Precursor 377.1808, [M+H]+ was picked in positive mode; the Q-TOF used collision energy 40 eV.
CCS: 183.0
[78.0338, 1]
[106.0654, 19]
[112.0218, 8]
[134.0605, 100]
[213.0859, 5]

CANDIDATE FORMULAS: C13H24F4N4O4 (+0.4 ppm), C19H25FN4OS (+0.6 ppm), C14H28F3N2O4P (-0.9 ppm), C10H26ClFN8O4 (-3.8 ppm), C20H26FN2O2P (+5.1 ppm); 84 CHNOPSFCl formulas within 10 ppm
FORMULA: C19H25FN4OS
FRAGMENTS: 134.0605 C8H8NO+; 112.0218 C5H6NS+; 106.0654 C7H8N+
SMILES: Cc1nc(CN2CC(F)CC2CN(C)C(=O)CCc2ccccn2)cs1
